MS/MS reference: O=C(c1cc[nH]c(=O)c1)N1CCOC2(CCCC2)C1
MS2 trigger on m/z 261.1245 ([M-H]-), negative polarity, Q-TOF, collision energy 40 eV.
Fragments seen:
93.0229	62	C5H3NO-
94.0303	999	C5H4NO-
107.0368	56	C6H5NO-
108.0455	21	C6H6NO-
120.0458	51	C7H6NO-
138.0203	245
159.0552	22	C9H7N2O-
163.0520	31	C8H7N2O2-
261.1247	461	C14H17N2O3-
